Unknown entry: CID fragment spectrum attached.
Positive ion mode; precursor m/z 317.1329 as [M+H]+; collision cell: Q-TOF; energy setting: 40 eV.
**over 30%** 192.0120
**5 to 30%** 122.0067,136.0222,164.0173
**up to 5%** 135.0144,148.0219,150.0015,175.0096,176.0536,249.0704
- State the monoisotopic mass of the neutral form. 316.1245
- Elemental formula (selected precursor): C17H21N2O2S+
- Top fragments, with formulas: 192.0120 C9H6NO2S+, 175.0096 C9H5NOS+, 164.0173 C8H6NOS+, 136.0222 C7H6NS+, 122.0067 C6H4NS+
- Give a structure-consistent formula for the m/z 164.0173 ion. C8H6NOS+
- If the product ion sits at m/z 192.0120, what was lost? C8H15N
- Elemental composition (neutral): C17H20N2O2S
- Rings/DBs: 9
- Structural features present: amide, lactam, thioether, benzene ring
- In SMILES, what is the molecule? CC(C1CC1)N(C(=O)c1ccc2c(c1)SCC(=O)N2)C1CC1
